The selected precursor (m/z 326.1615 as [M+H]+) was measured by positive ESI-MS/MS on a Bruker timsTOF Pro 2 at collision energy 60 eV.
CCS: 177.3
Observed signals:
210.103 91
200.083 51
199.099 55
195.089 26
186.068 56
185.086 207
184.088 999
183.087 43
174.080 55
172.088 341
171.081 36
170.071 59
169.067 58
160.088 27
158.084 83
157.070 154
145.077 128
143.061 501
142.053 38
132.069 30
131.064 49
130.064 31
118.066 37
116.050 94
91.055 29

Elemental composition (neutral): C17H19N5O2
Compound: 4-[(2R,4R)-4-methoxy-2-(3-methyl-1,2,4-oxadiazol-5-yl)pyrrolidin-1-yl]-8-methylquinazoline
Identify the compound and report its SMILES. c1(N2CC(OC)CC2c2nc(C)no2)ncnc2c(C)cccc12
